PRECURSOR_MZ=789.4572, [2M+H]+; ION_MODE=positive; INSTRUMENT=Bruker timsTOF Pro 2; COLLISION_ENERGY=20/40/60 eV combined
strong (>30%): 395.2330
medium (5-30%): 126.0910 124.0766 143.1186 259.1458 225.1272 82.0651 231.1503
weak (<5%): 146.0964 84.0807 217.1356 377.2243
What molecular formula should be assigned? C24H30N2O3
Which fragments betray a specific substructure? 84.0807 = tetrahydropyridinium (piperidine type)
Please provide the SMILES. CC(=O)N1CCC(NC(=O)C(Oc2cccc(C(C)C)c2)c2ccccc2)CC1
